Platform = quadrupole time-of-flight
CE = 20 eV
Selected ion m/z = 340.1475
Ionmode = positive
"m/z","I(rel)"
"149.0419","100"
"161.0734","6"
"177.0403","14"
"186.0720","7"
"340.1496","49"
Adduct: [M+H]+
Formula: C19H21N3OS
Groups: amide; thioether; benzene ring; piperidine; pyrimidine
Smiles: O=C(C1CCSc2ccccc21)N1CCC(c2ccncn2)CC1
